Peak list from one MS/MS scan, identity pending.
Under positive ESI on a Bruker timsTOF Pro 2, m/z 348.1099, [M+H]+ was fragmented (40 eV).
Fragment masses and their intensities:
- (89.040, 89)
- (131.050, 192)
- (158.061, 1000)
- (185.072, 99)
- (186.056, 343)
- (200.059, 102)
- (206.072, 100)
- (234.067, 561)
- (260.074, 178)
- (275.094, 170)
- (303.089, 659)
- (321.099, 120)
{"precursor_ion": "C18H14N5O3+", "neutral_losses": "CH3NO (formamide (or NH3 + CO)) to 303.089", "formula": "C18H13N5O3", "groups": "amide; benzene ring; pyridine", "name": "5-[5-(2-methyl-1-oxo-1,2-dihydroisoquinolin-3-yl)-1,2,4-oxadiazol-3-yl]pyridine-2-carboxamide", "smiles": "Cn1c(-c2nc(-c3ccc(C(N)=O)nc3)no2)cc2ccccc2c1=O"}
